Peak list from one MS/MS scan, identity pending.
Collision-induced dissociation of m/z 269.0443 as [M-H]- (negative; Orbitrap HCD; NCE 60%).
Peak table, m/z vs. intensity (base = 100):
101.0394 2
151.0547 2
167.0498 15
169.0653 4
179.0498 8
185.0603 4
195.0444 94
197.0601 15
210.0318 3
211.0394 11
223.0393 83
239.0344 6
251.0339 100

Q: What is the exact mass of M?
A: 270.0528
Q: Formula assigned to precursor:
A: C15H9O5-
Q: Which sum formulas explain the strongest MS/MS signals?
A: 251.0339 C15H7O4-, 239.0344 C14H7O4-, 223.0393 C14H7O3-, 211.0394 C13H7O3-, 197.0601 C13H9O2-, 195.0444 C13H7O2-, 179.0498 C13H7O-, 167.0498 C12H7O-
Q: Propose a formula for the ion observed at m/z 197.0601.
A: C13H9O2-
Q: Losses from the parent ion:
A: H2O (water) to 251.0339; CH2O (formaldehyde) to 239.0344
Q: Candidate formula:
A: C15H10O5
Q: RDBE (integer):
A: 11
Q: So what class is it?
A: Benzenoids > Anthracenes > Anthraquinones
Q: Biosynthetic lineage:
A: Polyketides > Polycyclic aromatic polyketides
Q: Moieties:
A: ketone; phenol; alcohol; benzene ring
Q: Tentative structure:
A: O=C1c2ccccc2C(=O)c2c1cc(O)c(CO)c2O
Q: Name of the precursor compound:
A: Lucidin
Q: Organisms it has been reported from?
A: Rubia tinctorum, Rubia wallichiana, Morinda citrifolia, Coprosma lucida and others
